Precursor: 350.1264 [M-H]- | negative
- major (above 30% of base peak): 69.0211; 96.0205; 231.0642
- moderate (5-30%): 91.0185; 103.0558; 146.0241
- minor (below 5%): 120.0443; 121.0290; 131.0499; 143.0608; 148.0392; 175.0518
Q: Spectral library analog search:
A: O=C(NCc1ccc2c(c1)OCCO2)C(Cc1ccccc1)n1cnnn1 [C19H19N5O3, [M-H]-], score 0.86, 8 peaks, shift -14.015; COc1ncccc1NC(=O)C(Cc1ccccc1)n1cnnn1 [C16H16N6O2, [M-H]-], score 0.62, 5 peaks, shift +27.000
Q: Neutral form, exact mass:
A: 351.1331
Q: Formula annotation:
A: C18H17N5O3
Q: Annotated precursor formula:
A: C18H16N5O3-
Q: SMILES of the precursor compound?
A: O=C(NCc1ccc2c(c1)OCO2)C(Cc1ccccc1)n1cnnn1
Q: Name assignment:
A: N-[(1,3-dioxaindan-5-yl)methyl]-3-phenyl-2-(1H-1,2,3,4-tetrazol-1-yl)propanamide
Q: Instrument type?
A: Bruker timsTOF Pro 2
Q: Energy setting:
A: 40 eV
Q: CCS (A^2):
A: 182.4
